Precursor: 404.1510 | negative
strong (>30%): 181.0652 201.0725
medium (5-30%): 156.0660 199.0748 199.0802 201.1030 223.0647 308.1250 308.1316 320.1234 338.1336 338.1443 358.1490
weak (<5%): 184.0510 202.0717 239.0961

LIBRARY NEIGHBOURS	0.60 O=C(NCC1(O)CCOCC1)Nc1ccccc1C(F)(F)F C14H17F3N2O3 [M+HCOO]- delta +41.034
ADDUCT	[M+HCOO]-
CANDIDATE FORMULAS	C10H20F3N7O4 (-0.2 ppm), C20H22FNO4 (-1.4 ppm), C16H18FN7O2 (+6.1 ppm), C13H31ClN3O2PS (-9.8 ppm); 65 CHNOPSFCl formulas within 10 ppm
FORMULA	C20H22FNO4
SMILES	COc1ccc(-c2ccc(C(=O)NCC3(O)CCOCC3)c(F)c2)cc1
INSTRUMENT	Bruker timsTOF Pro 2
COLLISION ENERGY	40 eV
CCS	204.8
